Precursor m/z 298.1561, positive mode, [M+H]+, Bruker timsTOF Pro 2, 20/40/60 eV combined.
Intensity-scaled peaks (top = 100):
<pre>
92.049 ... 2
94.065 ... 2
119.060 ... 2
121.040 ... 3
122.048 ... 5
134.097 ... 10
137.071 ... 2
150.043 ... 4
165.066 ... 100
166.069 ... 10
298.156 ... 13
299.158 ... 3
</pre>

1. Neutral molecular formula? C17H19N3O2
2. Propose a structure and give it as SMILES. Cc1cc(=O)n(C)cc1NC(=O)N1CCc2ccccc2C1
